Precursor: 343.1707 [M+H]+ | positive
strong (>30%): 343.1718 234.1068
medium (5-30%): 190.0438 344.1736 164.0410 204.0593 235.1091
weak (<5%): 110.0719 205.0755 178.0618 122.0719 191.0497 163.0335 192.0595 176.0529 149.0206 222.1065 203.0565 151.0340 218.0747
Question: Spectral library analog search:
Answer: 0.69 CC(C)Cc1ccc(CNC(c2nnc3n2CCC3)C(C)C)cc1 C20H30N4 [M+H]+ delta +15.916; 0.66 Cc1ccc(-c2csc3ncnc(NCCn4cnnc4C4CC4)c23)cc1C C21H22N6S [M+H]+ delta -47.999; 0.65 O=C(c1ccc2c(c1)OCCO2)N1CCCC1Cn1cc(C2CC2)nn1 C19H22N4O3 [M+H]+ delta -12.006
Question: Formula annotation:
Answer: C17H22N6S
Question: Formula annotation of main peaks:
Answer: 234.1068 C12H16N3S+; 204.0593 C10H10N3S+; 190.0438 C9H8N3S+; 164.0410 C8H8N2S+; 163.0335 C8H7N2S+; 122.0719 C6H8N3+; 110.0719 C5H8N3+
Question: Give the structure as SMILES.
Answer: Cc1nc(N2CC(c3n[nH]c(C)n3)C2)c2c(CC(C)C)csc2n1
Question: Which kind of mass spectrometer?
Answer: Bruker timsTOF Pro 2
Question: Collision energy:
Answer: 20/40/60 eV combined
Question: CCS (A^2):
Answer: 186.2
